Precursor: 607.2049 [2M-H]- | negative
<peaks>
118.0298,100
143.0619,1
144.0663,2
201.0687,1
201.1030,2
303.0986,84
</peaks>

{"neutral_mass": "304.1059", "formula": "C15H16N2O5", "smiles": "N#Cc1ccc(OCC(=O)N2CCOCC2CC(=O)O)cc1", "instrument": "Bruker timsTOF Pro 2", "collision_energy": "20/40/60 eV combined", "ccs": "252.6"}
